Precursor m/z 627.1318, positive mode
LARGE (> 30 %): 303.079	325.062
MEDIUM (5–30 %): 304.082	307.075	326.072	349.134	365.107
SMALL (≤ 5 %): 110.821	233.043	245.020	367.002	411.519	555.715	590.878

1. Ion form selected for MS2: [2M+Na]+
2. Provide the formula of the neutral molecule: C15H14N2O3S
3. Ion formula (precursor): C30H28N4NaO6S2+
4. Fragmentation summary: 325.062 C15H14N2NaO3S+
5. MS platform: Bruker timsTOF Pro 2
6. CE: 20 eV
7. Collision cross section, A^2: 235.2
